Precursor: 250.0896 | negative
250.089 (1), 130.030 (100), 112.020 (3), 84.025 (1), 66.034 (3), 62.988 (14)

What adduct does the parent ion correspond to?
[M-H]-
Q: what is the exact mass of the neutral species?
251.0969
Formula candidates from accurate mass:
C10H15F2NO4 (-0.2 ppm), C8H18ClN5S (-1.1 ppm), C6H14FN7OS (+1.7 ppm), C13H14FNO3 (+4.4 ppm), C13H17NO2S (-4.5 ppm)
Formula:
C10H15F2NO4
Inferred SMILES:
O(C(=O)N1CC(C(=O)O)(C(F)F)C1)C(C)(C)C
Instrument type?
Orbitrap ID-X
CE:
NCE 30
